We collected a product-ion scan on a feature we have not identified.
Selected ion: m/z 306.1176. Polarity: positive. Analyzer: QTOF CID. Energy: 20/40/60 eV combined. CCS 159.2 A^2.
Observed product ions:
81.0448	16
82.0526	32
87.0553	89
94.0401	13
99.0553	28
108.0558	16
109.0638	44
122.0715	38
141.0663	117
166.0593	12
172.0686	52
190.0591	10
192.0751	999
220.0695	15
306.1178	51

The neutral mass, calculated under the [M+H]+ assumption, is 306.1176 - 1.0073 = 305.1103 Da.
Note: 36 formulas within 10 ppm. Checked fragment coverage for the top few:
C12H18F2N3O2P -0.5 ppm, 100%
C11H14F3N5O2 +1.2 ppm, 100%
C9H19N7OS2 +3.5 ppm, 100%
C14H13F2N5O +4.9 ppm, 100%
C11H20ClN5OS +8.6 ppm, 100%
C11H14F3N5O2 and C9H19N7OS2 tie on the fragments. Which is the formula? C11H14F3N5O2 (+1.2 ppm, RDBE 6).
MS2 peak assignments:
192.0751 C7H9F3N3+, loss of C4H6N2O2
172.0686 C7H8F2N3+, loss of C4H7FN2O2
141.0663 C6H9N2O2+, loss of C5H6F3N3
122.0715 C6H8N3+, loss of C5H7F3N2O2
87.0553 C3H7N2O+, loss of C8H8F3N3O
Fragmentation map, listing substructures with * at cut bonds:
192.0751 *C(C)Nc1ccn(CC(F)(F)F)n1
141.0663 *C(C)C(=O)N1CCNC1=O
122.0715 *Cn1ccc(NC(*)C)n1
87.0553 *N1CCNC1=O
The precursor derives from 1-(2-{[1-(2,2,2-trifluoroethyl)-1H-pyrazol-3-yl]amino}propanoyl)imidazolidin-2-one (C11H14F3N5O2), SMILES CC(Nc1ccn(CC(F)(F)F)n1)C(=O)N1CCNC1=O.
